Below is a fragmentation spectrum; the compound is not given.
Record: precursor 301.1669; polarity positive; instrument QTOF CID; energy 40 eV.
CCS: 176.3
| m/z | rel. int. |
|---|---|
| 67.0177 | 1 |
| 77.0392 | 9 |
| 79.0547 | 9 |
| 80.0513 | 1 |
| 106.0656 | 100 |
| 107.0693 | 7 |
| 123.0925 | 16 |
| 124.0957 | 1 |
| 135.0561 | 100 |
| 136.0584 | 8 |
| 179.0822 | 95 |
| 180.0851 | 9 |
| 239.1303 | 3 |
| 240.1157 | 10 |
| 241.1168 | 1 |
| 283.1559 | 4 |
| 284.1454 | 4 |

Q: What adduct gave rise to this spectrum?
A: [M+H]+
Q: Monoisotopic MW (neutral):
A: 300.1586
Q: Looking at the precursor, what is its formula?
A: C16H21N4O2+
Q: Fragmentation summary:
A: 240.1157 C14H14N3O+, 179.0822 C9H11N2O2+, 135.0561 C7H7N2O+, 123.0925 C7H11N2+, 106.0656 C7H8N+
Q: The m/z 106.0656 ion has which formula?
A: C7H8N+
Q: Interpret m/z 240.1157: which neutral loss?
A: C2H7NO
Q: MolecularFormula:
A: C16H20N4O2
Q: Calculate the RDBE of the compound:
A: 9
Q: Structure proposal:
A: Cc1ccc(CNC(=O)c2n[nH]c3c2CC(C)OC3C)nc1
Q: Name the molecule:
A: rac-(5R,7S)-5,7-dimethyl-N-[(5-methylpyridin-2-yl)methyl]-1H,4H,5H,7H-pyrano[3,4-c]pyrazole-3-carboxamide
